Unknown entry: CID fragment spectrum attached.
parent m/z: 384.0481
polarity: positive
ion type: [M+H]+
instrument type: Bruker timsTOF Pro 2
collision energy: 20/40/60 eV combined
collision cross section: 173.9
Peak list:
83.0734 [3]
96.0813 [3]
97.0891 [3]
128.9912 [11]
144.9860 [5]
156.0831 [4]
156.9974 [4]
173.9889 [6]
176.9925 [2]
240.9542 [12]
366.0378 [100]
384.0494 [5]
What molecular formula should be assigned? C14H16ClF2NO5S
Molecular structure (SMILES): O=C(O)CC1CCCN(S(=O)(=O)c2cc(Cl)ccc2OC(F)F)C1
